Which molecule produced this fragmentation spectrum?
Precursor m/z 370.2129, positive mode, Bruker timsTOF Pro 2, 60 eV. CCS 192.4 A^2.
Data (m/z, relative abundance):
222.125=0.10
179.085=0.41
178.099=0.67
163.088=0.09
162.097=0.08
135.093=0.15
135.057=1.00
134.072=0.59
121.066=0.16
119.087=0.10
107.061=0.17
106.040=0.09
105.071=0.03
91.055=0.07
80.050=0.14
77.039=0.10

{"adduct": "[M+H]+", "formula": "C21H27N3O3", "smiles": "CCn1nc2c(c1C(=O)N1CCOc3ccc(C)cc3C1)CC(C)OC2C"}
